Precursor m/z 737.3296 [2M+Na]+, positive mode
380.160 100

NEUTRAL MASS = 357.1689
FORMULA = C19H23N3O4
INSTRUMENT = Bruker timsTOF Pro 2
COLLISION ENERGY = 40 eV
CCS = 282.4
